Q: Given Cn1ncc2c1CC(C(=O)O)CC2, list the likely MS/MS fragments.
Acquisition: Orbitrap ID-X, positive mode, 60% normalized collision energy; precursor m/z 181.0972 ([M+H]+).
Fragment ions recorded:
major:
67.0539, 93.0570, 94.0648, 95.0490, 95.0600, 135.0913
moderate:
42.0337, 108.0804
